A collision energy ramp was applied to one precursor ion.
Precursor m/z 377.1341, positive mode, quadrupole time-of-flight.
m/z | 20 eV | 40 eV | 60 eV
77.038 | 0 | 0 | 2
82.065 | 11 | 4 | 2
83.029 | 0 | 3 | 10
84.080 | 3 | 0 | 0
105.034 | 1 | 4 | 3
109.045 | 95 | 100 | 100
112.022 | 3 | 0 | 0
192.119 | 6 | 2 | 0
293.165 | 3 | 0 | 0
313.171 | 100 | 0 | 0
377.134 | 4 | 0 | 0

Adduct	[M+H]+
Fragments	109.045 C7H6F+; 82.065 C5H8N+
Formula	C19H21FN2O3S
Smiles	O=C(NC1CCN(S(=O)(=O)Cc2ccc(F)cc2)CC1)c1ccccc1
